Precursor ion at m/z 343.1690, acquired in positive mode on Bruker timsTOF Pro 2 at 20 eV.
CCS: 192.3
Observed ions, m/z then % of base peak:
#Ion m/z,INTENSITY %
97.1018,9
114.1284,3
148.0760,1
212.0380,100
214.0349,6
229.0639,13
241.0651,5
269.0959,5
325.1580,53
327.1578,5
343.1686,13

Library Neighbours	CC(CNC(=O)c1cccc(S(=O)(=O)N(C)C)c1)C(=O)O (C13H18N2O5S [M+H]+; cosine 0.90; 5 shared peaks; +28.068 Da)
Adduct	[M+H]+
Candidate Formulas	C16H26N2O4S (+1.2 ppm), C15H28ClFO5 (+2.3 ppm), C22H21F3 (+6.4 ppm); 53 CHNOPSFCl formulas within 10 ppm
Formula	C16H26N2O4S
Neutral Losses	H2O (water) to 325.1580
Smiles	CCNS(=O)(=O)c1ccc(C(=O)NCC(O)CC(C)(C)C)cc1
